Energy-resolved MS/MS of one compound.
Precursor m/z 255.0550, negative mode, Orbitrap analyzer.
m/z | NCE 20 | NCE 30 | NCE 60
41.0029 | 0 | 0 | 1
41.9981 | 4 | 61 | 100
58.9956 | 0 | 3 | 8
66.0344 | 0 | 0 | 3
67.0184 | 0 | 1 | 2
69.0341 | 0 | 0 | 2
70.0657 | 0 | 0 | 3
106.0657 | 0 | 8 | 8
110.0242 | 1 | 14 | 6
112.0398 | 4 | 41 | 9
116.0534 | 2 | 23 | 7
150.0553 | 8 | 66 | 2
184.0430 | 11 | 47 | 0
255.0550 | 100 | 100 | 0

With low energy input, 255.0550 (C9H11N4O3S-) is the prominent product ion; with high energy input, 41.9981 (CNO-) is.
- Note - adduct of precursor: [M-H]-
- Write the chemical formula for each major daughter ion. 116.0534 C5H10NS-, 41.9981 CNO-
- State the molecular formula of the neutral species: C9H12N4O3S
- Report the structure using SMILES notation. O=C(c1n[nH]c(=O)[nH]c1=O)N1CCCSCC1
